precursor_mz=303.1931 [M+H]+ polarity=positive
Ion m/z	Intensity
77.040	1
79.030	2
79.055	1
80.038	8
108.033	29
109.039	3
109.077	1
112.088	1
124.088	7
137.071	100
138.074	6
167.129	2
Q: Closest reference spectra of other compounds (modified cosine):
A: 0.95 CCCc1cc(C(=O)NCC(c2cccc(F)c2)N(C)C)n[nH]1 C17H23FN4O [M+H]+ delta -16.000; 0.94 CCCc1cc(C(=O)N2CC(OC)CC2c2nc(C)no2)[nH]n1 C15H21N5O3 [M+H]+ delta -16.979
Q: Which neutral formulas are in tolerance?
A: C15H22N6O (+1.0 ppm), C14H26F4O2 (-3.5 ppm), C14H27ClN4O (-5.0 ppm), C14H26N2O5 (+5.5 ppm), C9H24F2N6O3 (-6.5 ppm); 16 CHNOPSFCl formulas within 10 ppm
Q: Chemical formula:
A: C15H22N6O
Q: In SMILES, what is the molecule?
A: CC(C)c1nnc2n1CCN(C(=O)c1cc(CCC)n[nH]1)C2
Q: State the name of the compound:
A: 5-[3-(propan-2-yl)-5H,6H,7H,8H-[1,2,4]triazolo[4,3-a]pyrazine-7-carbonyl]-3-propyl-1H-pyrazole
Q: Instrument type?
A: Bruker timsTOF Pro 2
Q: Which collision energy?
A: 60 eV
Q: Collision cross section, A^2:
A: 180.0
